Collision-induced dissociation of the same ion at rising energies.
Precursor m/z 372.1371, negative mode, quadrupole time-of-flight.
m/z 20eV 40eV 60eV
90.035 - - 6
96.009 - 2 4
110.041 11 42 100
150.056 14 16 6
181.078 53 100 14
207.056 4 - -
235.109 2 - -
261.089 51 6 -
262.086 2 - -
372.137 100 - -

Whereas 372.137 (C19H19FN3O4-) is the most intense fragment under gentle conditions, 110.041 (C6H5FN-) prevails under harsh ones.
ADDUCT	[M-H]-
FRAGMENTS	261.089 C13H13N2O4-, 181.078 C9H10FN2O-, 150.056 C8H8NO2-, 110.041 C6H5FN-
FORMULA	C19H20FN3O4
SMILES	CN(CC(=O)Nc1cccc(F)c1)C(=O)CN1C(=O)C2CC=CCC2C1=O
NAME	2-[2-(1,3-dioxo-2,3,3a,4,7,7a-hexahydro-1H-isoindol-2-yl)-N-methylacetamido]-N-(3-fluorophenyl)acetamide
